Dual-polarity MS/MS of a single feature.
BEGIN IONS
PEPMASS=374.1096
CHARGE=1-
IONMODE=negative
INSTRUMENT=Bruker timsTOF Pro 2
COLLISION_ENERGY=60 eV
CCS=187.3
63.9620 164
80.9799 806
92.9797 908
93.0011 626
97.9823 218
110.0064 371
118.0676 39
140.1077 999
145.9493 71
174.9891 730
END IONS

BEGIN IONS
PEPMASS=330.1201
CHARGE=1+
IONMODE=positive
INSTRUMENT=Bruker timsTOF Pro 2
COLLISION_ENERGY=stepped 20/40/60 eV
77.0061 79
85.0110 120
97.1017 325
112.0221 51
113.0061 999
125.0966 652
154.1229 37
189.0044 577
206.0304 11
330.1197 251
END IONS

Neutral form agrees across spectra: 329.1114 from 374.1096 as [M+HCOO]-; 329.1128 from 330.1201 as [M+H]+.
1. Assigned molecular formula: C15H23NO3S2
2. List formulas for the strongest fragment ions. from the [M+H]+ precursor, 189.0044 C7H9O2S2+, 125.0966 C8H13O+, 97.1017 C7H13+, 85.0110 C4H5S+, 77.0061 C2H5OS+
3. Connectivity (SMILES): C1CCCCC1CC(=O)NCc1ccc(S(=O)(=O)CC)s1
